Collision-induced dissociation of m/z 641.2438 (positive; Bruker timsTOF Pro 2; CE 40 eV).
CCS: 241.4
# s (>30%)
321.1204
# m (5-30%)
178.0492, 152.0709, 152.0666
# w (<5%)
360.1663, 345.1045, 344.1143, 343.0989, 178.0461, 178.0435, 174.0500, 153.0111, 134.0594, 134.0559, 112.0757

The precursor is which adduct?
[2M+H]+
What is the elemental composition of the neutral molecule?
C16H20N2O3S
Substructures:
amide, furan, thiazole
Structure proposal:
Cc1sc(-c2ccco2)nc1C(=O)NC1(CC)CCOCC1
So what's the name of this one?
N-(4-ethyloxan-4-yl)-2-(furan-2-yl)-5-methyl-1,3-thiazole-4-carboxamide
